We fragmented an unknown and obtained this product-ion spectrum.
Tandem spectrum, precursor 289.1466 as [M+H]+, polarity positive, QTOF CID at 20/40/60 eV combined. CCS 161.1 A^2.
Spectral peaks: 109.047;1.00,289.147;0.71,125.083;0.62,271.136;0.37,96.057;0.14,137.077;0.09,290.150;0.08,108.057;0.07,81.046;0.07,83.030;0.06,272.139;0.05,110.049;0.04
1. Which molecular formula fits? C15H17FN4O
2. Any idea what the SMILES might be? CC(Cc1cccc(F)c1)C(=O)NCc1nccc(N)n1
